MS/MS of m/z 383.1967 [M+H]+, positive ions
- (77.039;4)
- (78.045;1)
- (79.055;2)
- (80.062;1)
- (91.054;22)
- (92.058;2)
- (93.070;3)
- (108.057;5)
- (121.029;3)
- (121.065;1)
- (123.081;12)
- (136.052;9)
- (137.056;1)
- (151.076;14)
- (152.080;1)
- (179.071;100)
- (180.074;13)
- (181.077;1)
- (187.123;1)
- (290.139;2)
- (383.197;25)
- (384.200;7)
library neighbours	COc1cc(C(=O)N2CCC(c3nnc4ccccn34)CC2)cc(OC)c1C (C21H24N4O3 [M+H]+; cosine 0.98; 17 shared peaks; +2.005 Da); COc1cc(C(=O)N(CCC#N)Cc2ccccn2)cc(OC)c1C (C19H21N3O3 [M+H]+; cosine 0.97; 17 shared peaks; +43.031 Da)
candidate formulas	C22H26N2O4 (+0.4 ppm), C16H32Cl2N4O2 (-2.1 ppm), C17H26F4N2O3 (+3.8 ppm), C22H29ClF2O (+5.0 ppm), C12H24F6N6O (-5.6 ppm); 72 CHNOPSFCl formulas within 10 ppm
formula	C22H26N2O4
fragments	179.071 C10H11O3+; 151.076 C9H11O2+; 136.052 C8H8O2+; 123.081 C8H11O+; 121.029 C7H5O2+; 108.057 C7H8O+; 91.054 C7H7+; 77.039 C6H5+
diagnostic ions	77.039 = phenyl
smiles	C(=O)(Nc1ccccc1)C1CCN(C(=O)c2cc(OC)c(C)c(OC)c2)CC1
instrument	Bruker timsTOF Pro 2
collision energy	20/40/60 eV combined
ccs	199.2
